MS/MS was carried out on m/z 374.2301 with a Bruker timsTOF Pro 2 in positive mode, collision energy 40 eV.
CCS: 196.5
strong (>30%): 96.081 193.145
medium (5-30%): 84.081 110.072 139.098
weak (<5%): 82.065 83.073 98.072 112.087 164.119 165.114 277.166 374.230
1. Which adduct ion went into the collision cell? [M+H]+
2. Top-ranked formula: C18H27N7O2
3. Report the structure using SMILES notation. C1CCN(Cc2n[nH]c(CC)n2)CC1n1ncc(N2CCOCC2)cc1=O
